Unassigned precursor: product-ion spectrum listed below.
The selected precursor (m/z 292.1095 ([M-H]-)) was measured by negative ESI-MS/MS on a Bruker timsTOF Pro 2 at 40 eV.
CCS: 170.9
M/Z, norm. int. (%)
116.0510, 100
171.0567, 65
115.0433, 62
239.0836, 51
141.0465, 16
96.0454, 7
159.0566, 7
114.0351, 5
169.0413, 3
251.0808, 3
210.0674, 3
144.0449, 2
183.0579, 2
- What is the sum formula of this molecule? C17H15N3O2
- Any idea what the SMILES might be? C(c1ccco1)N(CCC#N)C(=O)c1ccc2cc[nH]c2c1
- Name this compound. N-(2-cyanoethyl)-N-[(furan-2-yl)methyl]-1H-indole-6-carboxamide
